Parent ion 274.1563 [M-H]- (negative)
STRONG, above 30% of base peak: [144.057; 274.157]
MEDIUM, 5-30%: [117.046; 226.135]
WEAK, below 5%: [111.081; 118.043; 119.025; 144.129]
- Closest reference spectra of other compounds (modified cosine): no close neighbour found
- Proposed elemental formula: C15H21N3O2
- Major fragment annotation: 226.135 C14H16N3-, 144.057 C8H6N3-, 118.043 C6H4N3-, 117.046 C7H5N2-
- Best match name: 6-[(1-cyclohexyl-1,3-dihydroxypropan-2-yl)amino]pyridine-3-carbonitrile
- Predicted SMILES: OCC(Nc1ccc(C#N)cn1)C(O)C1CCCCC1
- MS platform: Bruker timsTOF Pro 2
- Which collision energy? 20 eV
- Collision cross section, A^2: 169.2
